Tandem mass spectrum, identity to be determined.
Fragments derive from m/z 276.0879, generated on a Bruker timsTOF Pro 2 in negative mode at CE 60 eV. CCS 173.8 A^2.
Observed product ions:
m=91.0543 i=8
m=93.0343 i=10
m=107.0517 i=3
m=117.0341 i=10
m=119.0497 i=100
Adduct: [M-H]-. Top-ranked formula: C14H15NO5. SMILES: O=C(O)C1COCCN1C(=O)C1Cc2ccccc2O1.
